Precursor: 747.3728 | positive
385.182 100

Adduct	[2M+Na]+
Formula	C19H24F2N4O
Instrument	Bruker timsTOF Pro 2
Collision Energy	40 eV
Ccs	265.2
